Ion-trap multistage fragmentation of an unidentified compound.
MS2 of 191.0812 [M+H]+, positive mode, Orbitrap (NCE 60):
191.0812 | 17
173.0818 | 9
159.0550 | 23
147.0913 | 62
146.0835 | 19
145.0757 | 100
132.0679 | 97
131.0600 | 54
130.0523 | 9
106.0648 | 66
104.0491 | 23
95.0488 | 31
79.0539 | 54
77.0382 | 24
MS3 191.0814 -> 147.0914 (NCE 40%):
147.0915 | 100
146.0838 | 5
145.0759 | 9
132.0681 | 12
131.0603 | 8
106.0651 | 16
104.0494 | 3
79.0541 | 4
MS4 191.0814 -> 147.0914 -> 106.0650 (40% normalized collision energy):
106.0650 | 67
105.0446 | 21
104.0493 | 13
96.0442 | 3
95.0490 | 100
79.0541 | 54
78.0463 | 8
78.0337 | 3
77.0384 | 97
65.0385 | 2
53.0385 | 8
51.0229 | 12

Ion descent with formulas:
C10H11N2O2+ -(CO2)-> C9H11N2+ -(C2H3N)-> C7H8N+
FORMULA	C10H10N2O2
SMILES	Cc1nc2cc(C(=O)O)ccc2n1C
